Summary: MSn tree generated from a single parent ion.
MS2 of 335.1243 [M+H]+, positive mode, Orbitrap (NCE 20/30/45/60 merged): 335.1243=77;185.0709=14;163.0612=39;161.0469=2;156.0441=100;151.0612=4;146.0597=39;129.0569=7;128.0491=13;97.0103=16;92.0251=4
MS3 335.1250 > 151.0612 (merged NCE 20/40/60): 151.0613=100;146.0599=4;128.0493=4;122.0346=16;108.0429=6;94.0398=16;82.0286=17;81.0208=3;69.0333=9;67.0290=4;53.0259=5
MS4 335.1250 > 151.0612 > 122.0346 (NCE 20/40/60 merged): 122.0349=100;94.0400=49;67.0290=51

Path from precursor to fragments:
C17H15N6O2+ -(C11H8N2O)-> C6H7N4O+ -(CH3N)-> C5H4N3O+
Q: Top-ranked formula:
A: C17H14N6O2
Q: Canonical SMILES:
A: COc1ccc2nnc(CNC(=O)c3ccc4ncccc4c3)n2n1
